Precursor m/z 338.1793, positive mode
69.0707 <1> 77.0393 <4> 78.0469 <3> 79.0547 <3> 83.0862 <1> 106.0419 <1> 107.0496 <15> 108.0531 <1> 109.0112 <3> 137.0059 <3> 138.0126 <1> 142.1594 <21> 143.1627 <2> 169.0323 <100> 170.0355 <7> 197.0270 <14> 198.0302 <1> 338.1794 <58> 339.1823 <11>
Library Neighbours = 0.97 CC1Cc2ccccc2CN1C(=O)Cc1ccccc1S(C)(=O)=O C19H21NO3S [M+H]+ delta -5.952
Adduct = [M+H]+
Formula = C18H27NO3S
Precursor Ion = C18H28NO3S+
Fragments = 197.0270 C9H9O3S+, 169.0323 C8H9O2S+, 142.1594 C9H20N+, 107.0496 C7H7O+, 77.0393 C6H5+
Diagnostic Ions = 77.0393 = phenyl
Rdbe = 6
Smiles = CC(C)CCC1CCCN1C(=O)Cc1ccccc1S(C)(=O)=O
Instrument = Bruker timsTOF Pro 2
Collision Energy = stepped 20/40/60 eV
Ccs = 182.2
